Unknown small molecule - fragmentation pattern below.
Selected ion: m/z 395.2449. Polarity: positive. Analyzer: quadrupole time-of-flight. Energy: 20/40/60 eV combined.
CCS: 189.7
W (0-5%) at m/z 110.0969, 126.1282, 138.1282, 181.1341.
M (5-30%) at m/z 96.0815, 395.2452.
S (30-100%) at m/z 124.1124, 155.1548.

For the [M+H]+ case the neutral comes to 395.2449 - 1.0073 = 394.2376 Da.
Of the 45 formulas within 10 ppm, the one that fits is C23H30N4O2 (+1.9 ppm, RDBE 11).
Going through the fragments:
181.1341 C10H17N2O+, loss of C13H14N2O
155.1548 C9H19N2+, loss of C14H12N2O2
124.1124 C8H14N+, loss of C15H17N3O2
110.0969 C7H12N+, loss of C16H19N3O2
96.0815 C6H10N+, loss of C17H21N3O2
Assign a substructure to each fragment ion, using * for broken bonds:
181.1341 *C(=O)N1CCCC1C1CCCN1C
155.1548 *N1CCCC1C1CCCN1C
124.1124 *CCC(*)C1CCCN1C
110.0969 *CC(*)C1CCCN1C
Matched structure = 1'-methyl-N-({4-[(2-oxo-1,2-dihydropyridin-1-yl)methyl]phenyl}methyl)-[2,2'-bipyrrolidine]-1-carboxamide, C23H30N4O2, C1CCN(C)C1C1CCCN1C(=O)NCc1ccc(Cn2ccccc2=O)cc1
Remember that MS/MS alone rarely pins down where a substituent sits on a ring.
